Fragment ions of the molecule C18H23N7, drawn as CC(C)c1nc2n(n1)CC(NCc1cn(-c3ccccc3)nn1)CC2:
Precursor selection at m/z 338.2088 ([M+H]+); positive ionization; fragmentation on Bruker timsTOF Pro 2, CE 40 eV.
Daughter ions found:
ABUNDANT (30-100%): [164.119 [C9H14N3+]]
LESS ABUNDANT (5-30%): [68.049 [C4H6N+],94.065,97.076,106.065,120.081,122.072 [C6H8N3+],130.066,148.087 [C8H10N3+],149.095 [C8H11N3+],162.103 [C9H12N3+],174.103 [C10H12N3+],191.130 [C10H15N4+],217.145 [C12H17N4+]]
LOW ABUNDANCE (0-5%): [95.060 [C5H7N2+],104.050,138.103 [C7H12N3+],150.102 [C8H12N3+],185.108]
CCS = 180.2
